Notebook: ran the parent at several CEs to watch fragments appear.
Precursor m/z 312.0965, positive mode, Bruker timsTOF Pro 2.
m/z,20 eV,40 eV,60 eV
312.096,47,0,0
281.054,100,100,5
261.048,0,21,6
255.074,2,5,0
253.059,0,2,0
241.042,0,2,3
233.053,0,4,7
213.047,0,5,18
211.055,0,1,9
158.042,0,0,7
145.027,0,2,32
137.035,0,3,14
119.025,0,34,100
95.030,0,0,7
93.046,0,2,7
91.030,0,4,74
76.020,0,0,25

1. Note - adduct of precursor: [M+H]+
2. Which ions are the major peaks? 281.054 C13H8F3N2O2+; 261.048 C13H7F2N2O2+; 145.027 C7H4F3+; 137.035 C6H5N2O2+
3. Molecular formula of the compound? C14H12F3N3O2
4. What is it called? 3-methyl-1-{6-[4-(trifluoromethyl)phenoxy]pyridin-3-yl}urea
5. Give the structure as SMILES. CNC(=O)Nc1ccc(Oc2ccc(C(F)(F)F)cc2)nc1
